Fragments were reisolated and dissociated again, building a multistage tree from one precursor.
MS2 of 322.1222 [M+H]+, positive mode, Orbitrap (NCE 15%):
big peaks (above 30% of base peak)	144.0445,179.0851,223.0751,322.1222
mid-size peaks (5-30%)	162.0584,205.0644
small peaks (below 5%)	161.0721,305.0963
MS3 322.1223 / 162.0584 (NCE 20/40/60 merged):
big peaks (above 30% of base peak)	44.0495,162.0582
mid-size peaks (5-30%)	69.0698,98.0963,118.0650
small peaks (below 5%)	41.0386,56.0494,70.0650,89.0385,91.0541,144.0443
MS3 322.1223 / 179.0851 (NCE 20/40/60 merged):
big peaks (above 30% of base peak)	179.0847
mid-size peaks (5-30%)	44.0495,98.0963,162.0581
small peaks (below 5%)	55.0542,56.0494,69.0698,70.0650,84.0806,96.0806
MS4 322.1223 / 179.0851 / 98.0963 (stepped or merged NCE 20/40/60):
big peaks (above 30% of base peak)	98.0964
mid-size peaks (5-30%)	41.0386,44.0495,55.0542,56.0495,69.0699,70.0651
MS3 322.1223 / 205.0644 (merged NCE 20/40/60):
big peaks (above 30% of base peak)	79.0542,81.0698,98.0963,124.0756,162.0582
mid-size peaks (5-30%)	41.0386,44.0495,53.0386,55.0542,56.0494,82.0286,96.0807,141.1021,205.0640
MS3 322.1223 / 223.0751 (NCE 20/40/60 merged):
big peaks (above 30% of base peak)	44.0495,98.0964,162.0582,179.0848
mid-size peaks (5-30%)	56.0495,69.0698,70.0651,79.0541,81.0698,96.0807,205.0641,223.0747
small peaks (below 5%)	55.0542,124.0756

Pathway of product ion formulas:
C15H20N3O3S+, minus C9H8N2O gives C6H12NO2S+
C15H20N3O3S+, minus C9H5NO gives C6H15N2O2S+, minus H3NO2S gives C6H12N+
C15H20N3O3S+, minus C8H7N gives C7H13N2O3S+
What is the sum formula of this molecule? C15H19N3O3S
Propose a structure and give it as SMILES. NS(=O)(=O)CC1CCCN(C(=O)c2cc3ccccc3[nH]2)C1
